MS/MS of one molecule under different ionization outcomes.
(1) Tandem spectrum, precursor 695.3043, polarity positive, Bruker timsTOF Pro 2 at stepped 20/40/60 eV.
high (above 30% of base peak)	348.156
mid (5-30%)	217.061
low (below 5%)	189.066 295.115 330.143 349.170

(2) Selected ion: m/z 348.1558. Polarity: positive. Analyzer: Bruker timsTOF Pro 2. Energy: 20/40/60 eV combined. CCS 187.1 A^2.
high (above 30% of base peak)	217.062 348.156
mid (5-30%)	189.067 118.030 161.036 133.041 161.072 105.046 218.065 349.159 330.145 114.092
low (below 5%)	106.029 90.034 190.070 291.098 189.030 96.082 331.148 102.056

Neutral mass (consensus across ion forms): 347.1485 from 695.3043 as [2M+H]+; 347.1485 from 348.1558 as [M+H]+
What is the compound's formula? C17H21N3O5
MS2 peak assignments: from the [M+H]+ precursor, 217.062 C11H9N2O3+; 189.067 C10H9N2O2+; 161.072 C9H9N2O+; 161.036 C8H5N2O2+; 133.041 C7H5N2O+
Structure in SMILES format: CCn1c(=O)[nH]c2cc(C(=O)N3CC(C)OC(CO)C3)ccc2c1=O
What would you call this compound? 3-ethyl-7-[2-(hydroxymethyl)-6-methylmorpholine-4-carbonyl]-1,2,3,4-tetrahydroquinazoline-2,4-dione
